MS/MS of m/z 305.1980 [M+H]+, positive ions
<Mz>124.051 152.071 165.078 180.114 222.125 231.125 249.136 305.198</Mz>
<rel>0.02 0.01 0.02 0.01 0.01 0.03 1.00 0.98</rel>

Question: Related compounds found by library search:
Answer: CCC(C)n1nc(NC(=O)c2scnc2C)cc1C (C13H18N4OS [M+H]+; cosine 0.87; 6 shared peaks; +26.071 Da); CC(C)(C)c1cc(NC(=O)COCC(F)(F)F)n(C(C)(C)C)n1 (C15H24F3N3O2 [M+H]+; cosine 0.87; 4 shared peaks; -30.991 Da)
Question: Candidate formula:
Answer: C16H24N4O2
Question: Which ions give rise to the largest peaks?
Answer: 249.136 C12H17N4O2+; 231.125 C12H15N4O+
Question: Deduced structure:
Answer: CCC(C)n1ncc(NC(=O)c2cc(C(C)(C)C)on2)c1C
Question: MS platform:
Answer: Bruker timsTOF Pro 2
Question: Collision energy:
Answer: 20 eV
Question: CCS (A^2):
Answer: 185.6
